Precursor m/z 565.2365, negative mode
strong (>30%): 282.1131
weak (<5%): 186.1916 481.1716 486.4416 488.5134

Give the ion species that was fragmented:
[2M-H]-
Suggest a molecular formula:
C17H17NO3
Fragmentation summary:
282.1131 C17H16NO3-
MS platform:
Bruker timsTOF Pro 2
CE:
40 eV
